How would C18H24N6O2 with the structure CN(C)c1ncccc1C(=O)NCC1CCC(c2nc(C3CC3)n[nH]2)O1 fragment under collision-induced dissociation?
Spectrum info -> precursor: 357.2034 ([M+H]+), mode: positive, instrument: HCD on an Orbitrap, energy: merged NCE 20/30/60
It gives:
80.049 4 C5H6N+
94.065 8 C6H8N+
96.044 10 C5H6NO+
110.060 6 C6H8NO+
121.076 16 C7H9N2+
122.060 3
123.092 3 C7H11N2+
149.071 100 C8H9N2O+
357.203 24 C18H25N6O2+
